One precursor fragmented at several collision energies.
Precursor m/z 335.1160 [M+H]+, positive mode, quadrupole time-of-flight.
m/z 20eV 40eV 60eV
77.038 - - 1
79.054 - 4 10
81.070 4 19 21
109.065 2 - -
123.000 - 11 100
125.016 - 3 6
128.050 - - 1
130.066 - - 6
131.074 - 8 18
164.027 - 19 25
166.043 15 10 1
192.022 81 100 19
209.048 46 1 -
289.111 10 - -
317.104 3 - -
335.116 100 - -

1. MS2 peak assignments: 289.111 C16H18ClN2O+, 209.048 C10H10ClN2O+, 192.022 C10H7ClNO+, 166.043 C9H9ClN+, 164.027 C9H7ClN+, 131.074 C9H9N+, 81.070 C6H9+
2. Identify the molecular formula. C17H19ClN2O3
3. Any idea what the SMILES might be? Cn1c(C(=O)NC2CCC(C(=O)O)CC2)c(Cl)c2ccccc21
